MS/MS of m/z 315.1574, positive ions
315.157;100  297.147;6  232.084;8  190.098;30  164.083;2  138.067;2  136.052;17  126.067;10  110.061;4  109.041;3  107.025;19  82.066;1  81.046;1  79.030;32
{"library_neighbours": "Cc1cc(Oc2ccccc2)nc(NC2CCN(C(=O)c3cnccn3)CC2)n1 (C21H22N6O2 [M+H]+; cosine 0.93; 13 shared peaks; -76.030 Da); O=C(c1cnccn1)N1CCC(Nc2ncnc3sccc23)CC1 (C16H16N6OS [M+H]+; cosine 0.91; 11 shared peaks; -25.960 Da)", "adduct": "[M+H]+", "formula": "C15H18N6O2", "fragments": "297.147 C15H17N6O+, 190.098 C10H12N3O+, 136.052 C6H6N3O+, 126.067 C5H8N3O+, 110.061 C6H8NO+, 107.025 C5H3N2O+, 79.030 C4H3N2+", "neutral_losses": "H2O (water) to 297.147", "rdbe": "10", "smiles": "COc1ccnc(NC2CCN(C(=O)c3cnccn3)CC2)n1", "instrument": "Bruker timsTOF Pro 2", "collision_energy": "stepped 20/40/60 eV"}
